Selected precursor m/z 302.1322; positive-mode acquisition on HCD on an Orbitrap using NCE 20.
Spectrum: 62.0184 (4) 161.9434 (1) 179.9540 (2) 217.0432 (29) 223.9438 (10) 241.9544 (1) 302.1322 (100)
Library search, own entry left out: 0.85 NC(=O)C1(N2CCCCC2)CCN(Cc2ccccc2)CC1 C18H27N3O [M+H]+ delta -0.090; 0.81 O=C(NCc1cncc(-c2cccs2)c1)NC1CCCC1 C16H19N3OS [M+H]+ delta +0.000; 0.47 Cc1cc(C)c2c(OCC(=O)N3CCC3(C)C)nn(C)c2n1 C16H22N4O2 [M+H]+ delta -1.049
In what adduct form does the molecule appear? [M+H]+
Formulas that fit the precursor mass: C10H18F3N3O4 (-0.1 ppm), C16H19N3OS (+0.1 ppm), C11H22F2NO4P (-1.8 ppm), C10H22Cl2FN5 (+4.3 ppm), C11H14F3N7 (-4.5 ppm); 13 CHNOPSFCl formulas within 5 ppm
Neutral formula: C16H19N3OS
Functional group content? urea; pyridine; thiophene
Output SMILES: O=C(NCc1ccnc(-c2ccsc2)c1)NC1CCCC1
